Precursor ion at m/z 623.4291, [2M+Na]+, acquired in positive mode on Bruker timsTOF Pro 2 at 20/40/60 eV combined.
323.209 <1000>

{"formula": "C19H28N2O"}
